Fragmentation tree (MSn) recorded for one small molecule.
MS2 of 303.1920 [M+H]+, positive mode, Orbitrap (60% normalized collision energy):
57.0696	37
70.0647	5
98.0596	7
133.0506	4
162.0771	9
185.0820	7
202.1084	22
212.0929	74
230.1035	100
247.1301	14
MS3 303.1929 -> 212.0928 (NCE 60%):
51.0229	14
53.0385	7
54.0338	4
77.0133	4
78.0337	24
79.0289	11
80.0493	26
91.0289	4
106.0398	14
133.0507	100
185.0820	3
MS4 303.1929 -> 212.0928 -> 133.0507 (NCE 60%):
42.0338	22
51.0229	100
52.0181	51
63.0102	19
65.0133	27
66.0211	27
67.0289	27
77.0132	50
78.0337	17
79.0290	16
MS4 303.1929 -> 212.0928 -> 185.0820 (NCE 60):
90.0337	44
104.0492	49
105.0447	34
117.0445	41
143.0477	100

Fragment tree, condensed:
C15H23N6O+ -(C4H13NO)-> C11H10N5+ -(C5H5N)-> C6H5N4+
C15H23N6O+ -(C4H13NO)-> C11H10N5+ -(CHN)-> C10H9N4+
{"formula": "C15H22N6O", "name": "N-tert-butyl-1-{1-methyl-1H-pyrazolo[3,4-d]pyrimidin-4-yl}pyrrolidine-3-carboxamide", "smiles": "Cn1ncc2c(N3CCC(C(=O)NC(C)(C)C)C3)ncnc21"}
